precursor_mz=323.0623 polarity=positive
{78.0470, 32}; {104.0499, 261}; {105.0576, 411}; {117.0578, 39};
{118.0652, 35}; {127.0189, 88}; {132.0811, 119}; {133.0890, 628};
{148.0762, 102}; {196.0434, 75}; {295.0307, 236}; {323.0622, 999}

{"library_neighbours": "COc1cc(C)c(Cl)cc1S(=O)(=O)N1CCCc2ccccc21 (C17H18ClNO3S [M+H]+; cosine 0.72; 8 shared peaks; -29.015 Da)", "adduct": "[M+H]+", "formula": "C15H15ClN2O2S", "fragments": "295.0307 C13H12ClN2O2S+, 133.0890 C9H11N+, 132.0811 C9H10N+, 105.0576 C7H7N+, 104.0499 C7H6N+", "groups": "aniline nitrogen; sulfonamide; benzene ring; aryl chloride", "smiles": "O=S(=O)(Nc1cccc(Cl)c1)c1ccc2c(c1)CCCN2", "instrument": "Bruker timsTOF Pro 2", "collision_energy": "20/40/60 eV combined", "ccs": "178.7"}
